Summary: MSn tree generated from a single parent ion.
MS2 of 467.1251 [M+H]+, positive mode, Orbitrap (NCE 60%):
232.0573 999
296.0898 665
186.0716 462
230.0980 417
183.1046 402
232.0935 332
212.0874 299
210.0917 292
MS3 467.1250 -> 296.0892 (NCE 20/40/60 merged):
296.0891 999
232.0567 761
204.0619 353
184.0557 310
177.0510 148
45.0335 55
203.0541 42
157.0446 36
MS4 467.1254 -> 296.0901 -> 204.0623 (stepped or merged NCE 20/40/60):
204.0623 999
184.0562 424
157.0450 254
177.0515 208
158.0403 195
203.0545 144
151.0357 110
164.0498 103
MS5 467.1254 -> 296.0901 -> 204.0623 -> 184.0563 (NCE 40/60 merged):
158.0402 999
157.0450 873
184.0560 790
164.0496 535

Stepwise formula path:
C22H22F3N2O4S+ -(C7H9NO2S)-> C15H13F3NO2+
formula: C22H21F3N2O4S
smiles: Cc1c(C(=O)Nc2ccc(S(C)(=O)=O)cc2)cn(CCO)c1-c1ccccc1C(F)(F)F
name: Esaxerenone
